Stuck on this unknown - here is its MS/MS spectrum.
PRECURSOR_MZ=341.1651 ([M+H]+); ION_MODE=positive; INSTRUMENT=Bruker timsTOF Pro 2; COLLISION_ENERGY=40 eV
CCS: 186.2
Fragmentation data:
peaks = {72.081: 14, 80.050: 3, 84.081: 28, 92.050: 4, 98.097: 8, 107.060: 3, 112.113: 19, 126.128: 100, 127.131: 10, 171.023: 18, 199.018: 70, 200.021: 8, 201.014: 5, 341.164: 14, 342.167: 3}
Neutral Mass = 340.1569
Precursor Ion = C15H25N4O3S+
Fragments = 201.014 C10H5N2OS+, 126.128 C8H16N+, 112.113 C7H14N+, 107.060 C6H7N2+, 98.097 C6H12N+, 92.050 C6H6N+, 84.081 C5H10N+, 72.081 C4H10N+
Formula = C15H24N4O3S
Rdbe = 6
Groups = amide, tertiary amine, sulfonamide, pyridine, pyrrolidine
Smiles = CCCN1CCCC1CNC(=O)c1cc(S(N)(=O)=O)cnc1C
Name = 2-methyl-N-{[(2S)-1-propylpyrrolidin-2-yl]methyl}-5-sulfamoylpyridine-3-carboxamide
